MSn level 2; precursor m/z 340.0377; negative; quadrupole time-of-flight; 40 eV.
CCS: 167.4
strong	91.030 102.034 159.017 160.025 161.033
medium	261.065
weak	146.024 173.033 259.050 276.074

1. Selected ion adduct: [M-H]-
2. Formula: C14H10F3N3O2S
3. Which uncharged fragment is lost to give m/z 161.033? C8H5NO2S
4. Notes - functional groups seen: nitrile; sulfonamide; benzene ring; pyridine; trifluoromethyl
5. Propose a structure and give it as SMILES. N#Cc1ccc(CS(=O)(=O)Nc2cccc(C(F)(F)F)n2)cc1
